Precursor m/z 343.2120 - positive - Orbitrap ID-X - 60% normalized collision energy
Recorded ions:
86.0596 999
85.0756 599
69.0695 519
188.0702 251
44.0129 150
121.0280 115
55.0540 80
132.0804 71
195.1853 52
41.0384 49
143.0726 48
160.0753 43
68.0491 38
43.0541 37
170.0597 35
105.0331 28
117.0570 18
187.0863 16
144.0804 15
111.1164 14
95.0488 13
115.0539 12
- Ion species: [M+H]+
- Assigned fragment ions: 86.0596 C4H8NO+; 69.0695 C5H9+; 44.0129 CH2NO+
- Proposed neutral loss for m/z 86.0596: C15H19N3O
- What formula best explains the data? C19H26N4O2
- Report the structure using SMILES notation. CC1C(C)CCCC1NC(=O)CCCn1nnc2ccccc2c1=O
